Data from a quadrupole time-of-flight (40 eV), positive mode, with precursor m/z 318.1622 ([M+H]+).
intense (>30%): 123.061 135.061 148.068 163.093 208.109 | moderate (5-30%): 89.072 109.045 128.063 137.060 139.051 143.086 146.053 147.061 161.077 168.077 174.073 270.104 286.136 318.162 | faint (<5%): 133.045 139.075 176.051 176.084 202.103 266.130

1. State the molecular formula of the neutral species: C17H20FN3O2
2. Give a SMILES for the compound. COCc1nc(O)cc(N2CCCC2c2ccc(F)cc2C)n1
